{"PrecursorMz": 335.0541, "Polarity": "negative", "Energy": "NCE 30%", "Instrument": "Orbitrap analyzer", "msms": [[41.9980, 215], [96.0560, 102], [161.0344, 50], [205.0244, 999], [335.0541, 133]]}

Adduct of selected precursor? [M-H]-. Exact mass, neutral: 336.0625. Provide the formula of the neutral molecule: C14H13ClN4O4. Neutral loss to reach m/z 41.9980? C13H12ClN3O3. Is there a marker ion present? 41.9980 = cyanate. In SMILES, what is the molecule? Cc1nn(C)c(C(=O)NNC(=O)c2ccc3c(c2)OCO3)c1Cl.
